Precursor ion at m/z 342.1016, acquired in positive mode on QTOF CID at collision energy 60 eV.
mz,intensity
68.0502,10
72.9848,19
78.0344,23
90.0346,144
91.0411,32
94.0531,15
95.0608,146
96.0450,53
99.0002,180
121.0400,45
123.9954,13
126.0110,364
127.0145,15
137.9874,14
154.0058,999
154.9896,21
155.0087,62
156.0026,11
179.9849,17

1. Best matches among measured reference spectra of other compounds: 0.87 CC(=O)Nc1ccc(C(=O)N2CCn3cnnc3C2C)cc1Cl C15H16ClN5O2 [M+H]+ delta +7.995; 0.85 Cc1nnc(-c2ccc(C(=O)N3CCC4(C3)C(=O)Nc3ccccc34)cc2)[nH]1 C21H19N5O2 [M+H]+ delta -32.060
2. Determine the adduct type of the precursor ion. [M+H]+
3. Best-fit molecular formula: C18H16ClN3O2
4. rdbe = 12
5. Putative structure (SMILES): C#CCCCC(=O)Nc1ccc(C(=O)Nc2cccnc2)c(Cl)c1
6. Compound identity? 2-chloro-4-(hex-5-ynamido)-N-(pyridin-3-yl)benzamide
